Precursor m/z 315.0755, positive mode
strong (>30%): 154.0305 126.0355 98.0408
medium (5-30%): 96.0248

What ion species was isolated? [M+H]+. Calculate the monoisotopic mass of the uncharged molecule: 314.0678. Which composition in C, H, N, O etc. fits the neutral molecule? C14H10F4N2O2. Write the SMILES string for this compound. O=C(Cn1cc(F)ccc1=O)Nc1ccccc1C(F)(F)F. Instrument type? Bruker timsTOF Pro 2. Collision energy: stepped 20/40/60 eV. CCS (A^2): 232.9.
